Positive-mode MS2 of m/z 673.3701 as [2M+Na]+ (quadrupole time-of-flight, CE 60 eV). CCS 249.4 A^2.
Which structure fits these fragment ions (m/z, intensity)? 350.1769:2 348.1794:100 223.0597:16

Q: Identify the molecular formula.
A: C18H23N5O
Q: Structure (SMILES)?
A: O=C(NCc1cccc(-n2cncn2)c1)N1CCCC2CCCC21
